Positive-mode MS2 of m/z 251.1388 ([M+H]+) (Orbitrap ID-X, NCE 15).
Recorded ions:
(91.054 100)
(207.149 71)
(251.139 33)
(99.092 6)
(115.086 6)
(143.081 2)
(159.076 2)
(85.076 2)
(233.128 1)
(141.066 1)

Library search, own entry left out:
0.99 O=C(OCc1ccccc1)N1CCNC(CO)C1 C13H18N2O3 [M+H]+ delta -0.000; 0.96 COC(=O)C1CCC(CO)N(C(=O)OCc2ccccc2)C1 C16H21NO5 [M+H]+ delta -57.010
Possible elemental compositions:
C11H20F2N2S (0.0 ppm), C13H18N2O3 (-0.9 ppm), C8H19ClN6O (+2.5 ppm), C7H19N6O2P (+3.3 ppm)
Which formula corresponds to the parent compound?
C13H18N2O3
Diagnostic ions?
91.054 = benzyl/tropylium
Any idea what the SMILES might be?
O=C(OCc1ccccc1)N1CCNCC1CO
